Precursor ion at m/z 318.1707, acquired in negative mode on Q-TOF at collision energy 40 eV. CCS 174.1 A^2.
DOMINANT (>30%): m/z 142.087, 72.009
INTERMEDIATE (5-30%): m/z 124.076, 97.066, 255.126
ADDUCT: [M-H]-
NEUTRAL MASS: 319.1784
PRECURSOR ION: C18H24NO4-
FRAGMENTS: 142.087 C7H12NO2-, 124.076 C7H10NO-, 72.009 C2H2NO2-
FORMULA: C18H25NO4
RDBE: 7
GROUPS: carboxylic acid, amide, benzene ring
SMILES: c1ccc(C(CC)(CNC(=O)C2OC(C)CC2C)C(=O)O)cc1
